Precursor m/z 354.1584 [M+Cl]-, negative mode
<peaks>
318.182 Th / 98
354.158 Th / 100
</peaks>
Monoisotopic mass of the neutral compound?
319.1896
What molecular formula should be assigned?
C17H25N3O3
What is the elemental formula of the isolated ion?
C17H25ClN3O3-
Fragment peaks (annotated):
318.182 C17H24N3O3-
Present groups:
amide, urea, benzene ring
Output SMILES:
CCCNC(=O)c1cccc(NC(=O)N2CCOCC(C)C2)c1
Instrument:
Orbitrap ID-X
Energy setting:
stepped or merged NCE 15/20/60
